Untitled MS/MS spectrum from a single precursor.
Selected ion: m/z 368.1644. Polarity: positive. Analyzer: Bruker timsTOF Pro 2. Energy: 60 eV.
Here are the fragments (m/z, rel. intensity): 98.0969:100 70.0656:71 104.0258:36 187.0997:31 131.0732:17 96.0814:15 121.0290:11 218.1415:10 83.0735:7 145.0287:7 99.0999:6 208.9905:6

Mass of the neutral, [M+H]+ basis: 368.1644 - 1.0073 = 367.1571 Da
Taking C17H25N3O4S from the 71 candidates at 10 ppm (+1.5 ppm error, RDBE 7).
Interpreting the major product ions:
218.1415 C13H18N2O+, loss of C4H8NO3S
208.9905 C9H5O4S+, loss of C8H21N3
187.0997 C12H13NO+, loss of C5H13N2O3S
131.0732 C9H9N+, loss of C8H17N2O4S
98.0969 C6H12N+, loss of C11H14N2O4S
96.0814 C6H10N+, loss of C11H16N2O4S
83.0735 C5H9N+, loss of C12H17N2O4S
70.0656 C4H8N+, loss of C13H18N2O4S
Record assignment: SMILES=CN1CCC(NC(=O)c2ccc(S(=O)(=O)CC(=O)N(C)C)cc2)CC1; formula=C17H25N3O4S
